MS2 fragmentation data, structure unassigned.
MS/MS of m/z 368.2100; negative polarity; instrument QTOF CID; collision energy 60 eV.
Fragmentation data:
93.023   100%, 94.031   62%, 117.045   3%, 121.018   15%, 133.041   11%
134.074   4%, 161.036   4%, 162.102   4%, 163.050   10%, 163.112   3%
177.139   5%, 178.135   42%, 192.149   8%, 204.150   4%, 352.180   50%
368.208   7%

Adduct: [M-H]-
Elemental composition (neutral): C20H27N5O2
What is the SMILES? C(=O)(c1ccc(=O)[nH]c1)N1CCN(c2cc(C(C)C)nc(C(C)C)n2)CC1
Which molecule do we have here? 5-{4-[2,6-bis(propan-2-yl)pyrimidin-4-yl]piperazine-1-carbonyl}-1,2-dihydropyridin-2-one
